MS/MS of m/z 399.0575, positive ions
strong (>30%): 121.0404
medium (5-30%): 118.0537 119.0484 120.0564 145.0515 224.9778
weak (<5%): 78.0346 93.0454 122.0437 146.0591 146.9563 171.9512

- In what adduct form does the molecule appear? [M+H]+
- Which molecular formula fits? C17H15BrN6O
- SMILES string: O=C(c1ccc(-n2cc(Br)cn2)nn1)N(CC1CC1)c1cccnc1
- Instrument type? Bruker timsTOF Pro 2
- Collision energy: 60 eV
- Collision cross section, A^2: 193.4
